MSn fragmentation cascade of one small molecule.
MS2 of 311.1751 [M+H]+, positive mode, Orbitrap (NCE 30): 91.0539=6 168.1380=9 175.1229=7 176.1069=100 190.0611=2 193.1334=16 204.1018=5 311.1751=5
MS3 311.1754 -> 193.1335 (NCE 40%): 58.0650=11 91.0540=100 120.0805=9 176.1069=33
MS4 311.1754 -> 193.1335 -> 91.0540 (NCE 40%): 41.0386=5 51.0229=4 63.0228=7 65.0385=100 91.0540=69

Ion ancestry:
C19H23N2O2+ -(C8H6O)-> C11H17N2O+ -(C4H10N2O)-> C7H7+
formula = C19H22N2O2
smiles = O=C(Cc1ccccc1)NCCCNC(=O)Cc1ccccc1
